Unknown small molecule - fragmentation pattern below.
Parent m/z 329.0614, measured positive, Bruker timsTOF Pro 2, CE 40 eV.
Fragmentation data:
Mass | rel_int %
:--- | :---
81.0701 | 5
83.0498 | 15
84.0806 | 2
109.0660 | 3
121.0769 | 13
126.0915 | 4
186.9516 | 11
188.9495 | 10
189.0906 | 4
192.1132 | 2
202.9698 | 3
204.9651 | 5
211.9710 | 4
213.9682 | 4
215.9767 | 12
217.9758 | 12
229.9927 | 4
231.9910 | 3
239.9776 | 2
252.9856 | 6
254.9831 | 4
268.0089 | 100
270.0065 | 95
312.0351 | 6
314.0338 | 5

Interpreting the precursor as [M+H]+ gives M = 329.0614 - 1.0073, i.e. 328.0541 Da.
Allowing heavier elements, C12H17BrN4O2 fits at +1.9 ppm (RDBE 6).
Given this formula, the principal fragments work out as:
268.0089 C10H11BrN3O+, loss of C2H7NO
215.9767 C6H7BrN3O+, loss of C6H11NO
186.9516 C5H4BrN2O+, loss of C7H14N2O
121.0769 C7H9N2+, loss of C5H9BrN2O2
83.0498 C5H7O+, loss of C7H11BrN4O
Fragment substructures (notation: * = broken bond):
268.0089 *C1CCN(c2ncc(Br)c(OC)n2)CC1
186.9516 *c1ncc(Br)c(OC)n1
Match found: C12H17BrN4O2 / COc1nc(N2CCC(CC(N)=O)CC2)ncc1Br
